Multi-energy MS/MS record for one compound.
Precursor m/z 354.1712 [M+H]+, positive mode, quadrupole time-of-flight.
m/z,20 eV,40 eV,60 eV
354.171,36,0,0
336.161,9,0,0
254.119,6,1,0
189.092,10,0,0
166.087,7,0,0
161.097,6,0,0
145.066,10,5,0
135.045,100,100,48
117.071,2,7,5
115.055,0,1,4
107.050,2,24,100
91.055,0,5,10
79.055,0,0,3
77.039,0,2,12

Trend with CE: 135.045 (C8H7O2+) dominant early, 107.050 (C7H7O+) dominant late.
{"formula": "C21H23NO4", "smiles": "CN(Cc1ccc(C(=O)O)cc1)C(=O)C1CCCOC1c1ccccc1"}
